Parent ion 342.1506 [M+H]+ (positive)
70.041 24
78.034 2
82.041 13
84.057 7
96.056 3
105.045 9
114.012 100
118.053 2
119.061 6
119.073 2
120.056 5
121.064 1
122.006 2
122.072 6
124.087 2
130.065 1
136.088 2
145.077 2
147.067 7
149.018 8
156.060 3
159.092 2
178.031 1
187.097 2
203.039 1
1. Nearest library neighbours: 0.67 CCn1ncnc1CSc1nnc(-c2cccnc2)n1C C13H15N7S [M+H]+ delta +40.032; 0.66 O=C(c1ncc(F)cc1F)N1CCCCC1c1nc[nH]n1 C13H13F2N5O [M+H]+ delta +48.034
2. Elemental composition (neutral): C16H19N7S
3. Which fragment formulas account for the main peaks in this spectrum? 147.067 C7H7N4+, 114.012 C3H4N3S+, 105.045 C6H5N2+, 82.041 C3H4N3+, 70.041 C2H4N3+
4. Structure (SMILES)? C=CCn1c(SCc2ncnn2CCC)nnc1-c1cccnc1
5. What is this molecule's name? 3-[4-(prop-2-en-1-yl)-5-{[(1-propyl-1H-1,2,4-triazol-5-yl)methyl]sulfanyl}-4H-1,2,4-triazol-3-yl]pyridine
6. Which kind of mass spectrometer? Bruker timsTOF Pro 2
7. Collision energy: 60 eV
8. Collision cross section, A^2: 182.6
